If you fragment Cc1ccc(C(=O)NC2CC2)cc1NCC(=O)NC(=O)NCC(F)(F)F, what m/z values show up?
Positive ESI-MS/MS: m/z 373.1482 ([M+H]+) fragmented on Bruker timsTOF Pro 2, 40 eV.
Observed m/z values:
# High (30-100%)
217.0614 118.0657 191.0822
# Mid (5-30%)
189.0665 203.1183 161.0713 146.0604 163.0872 91.0545
# Low (0-5%)
120.0814 117.0576 174.0554 134.0604
